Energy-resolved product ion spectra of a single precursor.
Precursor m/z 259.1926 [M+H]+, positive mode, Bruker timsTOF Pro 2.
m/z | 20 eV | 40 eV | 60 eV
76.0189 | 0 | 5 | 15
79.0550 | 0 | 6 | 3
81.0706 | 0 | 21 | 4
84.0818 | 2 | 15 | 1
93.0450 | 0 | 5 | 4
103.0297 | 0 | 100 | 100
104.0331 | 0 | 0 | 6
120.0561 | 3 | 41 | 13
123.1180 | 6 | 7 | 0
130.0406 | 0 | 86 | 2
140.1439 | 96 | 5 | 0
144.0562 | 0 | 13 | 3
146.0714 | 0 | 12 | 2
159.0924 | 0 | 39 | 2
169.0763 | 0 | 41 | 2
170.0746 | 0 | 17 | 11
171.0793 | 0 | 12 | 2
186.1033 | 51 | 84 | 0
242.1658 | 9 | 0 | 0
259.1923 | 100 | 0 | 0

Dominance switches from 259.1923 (C15H23N4+) to 103.0297 (C6H3N2+) across the collision energy range.
{"fragments": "186.1033 C11H12N3+; 171.0793 C10H9N3+; 169.0763 C11H9N2+; 159.0924 C10H11N2+; 146.0714 C8H8N3+; 144.0562 C8H6N3+; 140.1439 C9H18N+; 130.0406 C7H4N3+", "formula": "C15H22N4", "smiles": "CC1(C)CC(Nc2ncccc2C#N)CC(C)(C)N1"}
